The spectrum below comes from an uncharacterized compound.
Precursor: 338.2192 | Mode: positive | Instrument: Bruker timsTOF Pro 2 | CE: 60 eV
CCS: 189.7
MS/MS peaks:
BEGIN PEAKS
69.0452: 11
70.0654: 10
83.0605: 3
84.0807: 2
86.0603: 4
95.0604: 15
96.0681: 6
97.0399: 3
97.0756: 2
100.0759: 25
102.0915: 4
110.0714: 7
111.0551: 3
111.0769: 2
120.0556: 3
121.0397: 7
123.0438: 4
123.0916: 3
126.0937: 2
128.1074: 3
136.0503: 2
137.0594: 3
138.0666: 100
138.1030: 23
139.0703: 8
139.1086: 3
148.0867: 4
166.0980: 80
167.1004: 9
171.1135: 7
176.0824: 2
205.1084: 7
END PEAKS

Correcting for [M+H]+, the parent compound comes out at 338.2192 - 1.0073 = 337.2119 Da.
Searched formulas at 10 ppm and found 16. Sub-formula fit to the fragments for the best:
C16H27N5O3 +1.6 ppm, 99%
C14H24FN9 -5.8 ppm, 91%
C16H27F4N3 -6.5 ppm, 75%
Assigning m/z 171.1135 as C8H15N2O2+ works for C16H27N5O3; the same peak has no subformula in C14H24FN9.
The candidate C16H27N5O3 wins on explained fragment intensity; error +1.6 ppm, RDBE 6.
With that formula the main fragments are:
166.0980 C8H12N3O+, loss of C8H16N2O2
138.1030 C7H12N3+, loss of C9H16N2O3
138.0666 C6H8N3O+, loss of C10H20N2O2
121.0397 C6H5N2O+, loss of C10H23N3O2
110.0714 C5H8N3+, loss of C11H20N2O3
100.0759 C5H10NO+, loss of C11H18N4O2; methylene-morpholinium
95.0604 C5H7N2+, loss of C11H21N3O3
70.0654 C4H8N+, loss of C12H20N4O3
69.0452 C3H5N2+, loss of C13H23N3O3
Possible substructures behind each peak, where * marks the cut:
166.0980 *C(=O)Nc1c(C)nn(CC)c1C
138.1030 *Nc1c(C)nn(CC)c1C
138.0666 *C(=O)Nc1c(C)nn(*)c1C
110.0714 *Nc1c(C)nn(*)c1C
The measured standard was N-(1-ethyl-3,5-dimethyl-1H-pyrazol-4-yl)-N'-[3-(morpholin-4-yl)propyl]ethanediamide (C16H27N5O3), SMILES CCn1nc(C)c(NC(=O)C(=O)NCCCN2CCOCC2)c1C.
